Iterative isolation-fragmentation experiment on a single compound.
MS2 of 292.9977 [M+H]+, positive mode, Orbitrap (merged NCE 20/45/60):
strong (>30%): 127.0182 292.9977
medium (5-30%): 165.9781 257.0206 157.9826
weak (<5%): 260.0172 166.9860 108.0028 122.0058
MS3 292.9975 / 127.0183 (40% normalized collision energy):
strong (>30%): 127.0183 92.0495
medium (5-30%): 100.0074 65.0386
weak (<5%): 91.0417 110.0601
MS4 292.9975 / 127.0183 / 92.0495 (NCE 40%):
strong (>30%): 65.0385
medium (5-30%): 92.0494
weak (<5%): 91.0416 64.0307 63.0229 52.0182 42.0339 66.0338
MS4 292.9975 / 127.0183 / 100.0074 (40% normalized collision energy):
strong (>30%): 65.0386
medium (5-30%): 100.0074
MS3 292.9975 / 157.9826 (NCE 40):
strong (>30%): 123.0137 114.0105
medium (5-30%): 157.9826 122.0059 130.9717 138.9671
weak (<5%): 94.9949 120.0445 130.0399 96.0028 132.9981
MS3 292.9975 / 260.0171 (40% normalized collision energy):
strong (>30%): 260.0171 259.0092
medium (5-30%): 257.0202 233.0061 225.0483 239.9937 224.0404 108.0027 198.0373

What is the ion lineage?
C13H10ClN2S2+, minus C7H4NS2 gives C6H6ClN+, minus Cl gives C6H6N+
C13H10ClN2S2+, minus C7H4NS2 gives C6H6ClN+, minus CHN gives C5H5Cl+
C13H10ClN2S2+, minus C7H5NS gives C6H5ClNS+
C13H10ClN2S2+, minus HS gives C13H9ClN2S+
- Formula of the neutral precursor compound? C13H9ClN2S2
- Which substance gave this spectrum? 4-(benzo[d]thiazol-2-ylthio)-3-chloroaniline
- What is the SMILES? Nc1ccc(Sc2nc3ccccc3s2)c(Cl)c1
